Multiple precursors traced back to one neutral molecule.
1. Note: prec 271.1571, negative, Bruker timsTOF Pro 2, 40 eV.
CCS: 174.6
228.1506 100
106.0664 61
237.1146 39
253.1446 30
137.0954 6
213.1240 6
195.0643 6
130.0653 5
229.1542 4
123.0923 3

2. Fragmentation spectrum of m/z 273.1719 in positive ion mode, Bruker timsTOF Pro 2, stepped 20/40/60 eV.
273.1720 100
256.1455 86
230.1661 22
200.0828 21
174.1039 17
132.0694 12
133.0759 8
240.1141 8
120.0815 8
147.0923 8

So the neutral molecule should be 272.1644 from 271.1571 as [M-H]-; 272.1646 from 273.1719 as [M+H]+.
- Which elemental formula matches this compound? C15H20N4O
- Identify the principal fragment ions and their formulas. from the [M+H]+ precursor, 256.1455 C15H18N3O+; 240.1141 C14H14N3O+; 230.1661 C14H20N3+; 200.0828 C11H10N3O+; 174.1039 C10H12N3+
- Suggested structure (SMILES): Cc1ccc(-n2nc(C(C)(C)C)cc2NC(N)=O)cc1
